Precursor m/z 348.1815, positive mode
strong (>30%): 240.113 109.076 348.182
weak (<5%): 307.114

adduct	[M+H]+
candidate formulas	C20H29NS2 (+0.2 ppm), C20H21N5O (-1.1 ppm), C10H27F2N7S2 (+1.4 ppm), C17H27F2NO2S (+3.4 ppm); 19 CHNOPSFCl formulas within 5 ppm
formula	C20H21N5O
precursor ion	C20H22N5O+
smiles	n1nc(-c2cccc(C)c2)n2c1CCC(C(=O)Nc1cc(C)ccn1)C2
instrument	Orbitrap ID-X
collision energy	20% (normalized)
